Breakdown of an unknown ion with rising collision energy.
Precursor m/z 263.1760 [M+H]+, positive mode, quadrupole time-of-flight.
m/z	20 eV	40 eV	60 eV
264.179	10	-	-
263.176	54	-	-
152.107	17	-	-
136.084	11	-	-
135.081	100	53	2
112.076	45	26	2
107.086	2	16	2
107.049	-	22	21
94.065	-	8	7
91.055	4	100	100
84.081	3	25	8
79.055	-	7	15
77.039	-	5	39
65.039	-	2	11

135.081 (C9H11O+) is most intense at low collision energy but is overtaken by 91.055 (C7H7+) at high collision energy.
- Give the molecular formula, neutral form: C15H22N2O2
- Predicted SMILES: C1CNCCC1C(=O)NCc1ccccc1OCC
